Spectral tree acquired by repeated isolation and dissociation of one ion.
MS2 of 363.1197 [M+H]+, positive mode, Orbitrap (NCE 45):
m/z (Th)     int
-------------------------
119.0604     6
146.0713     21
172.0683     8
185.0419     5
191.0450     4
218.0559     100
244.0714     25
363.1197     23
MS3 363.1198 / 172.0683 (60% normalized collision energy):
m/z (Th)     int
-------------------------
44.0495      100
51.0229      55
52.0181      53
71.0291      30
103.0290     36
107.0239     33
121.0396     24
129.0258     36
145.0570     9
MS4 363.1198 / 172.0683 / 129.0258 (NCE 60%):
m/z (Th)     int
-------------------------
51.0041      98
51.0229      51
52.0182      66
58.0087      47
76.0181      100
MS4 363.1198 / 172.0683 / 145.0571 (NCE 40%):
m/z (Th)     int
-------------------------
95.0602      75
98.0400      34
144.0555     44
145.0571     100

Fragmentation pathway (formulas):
C16H17F2N6S+, minus C9H9N3S gives C7H8F2N3+, minus C2H5N gives C5H3F2N2+
C16H17F2N6S+, minus C9H9N3S gives C7H8F2N3+, minus CHN gives C6H7F2N2+
{"formula": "C16H16F2N6S", "name": "5-{4-[6-(difluoromethyl)-2-(methylsulfanyl)pyrimidin-4-yl]piperazin-1-yl}pyridine-2-carbonitrile", "smiles": "CSc1nc(C(F)F)cc(N2CCN(c3ccc(C#N)nc3)CC2)n1"}
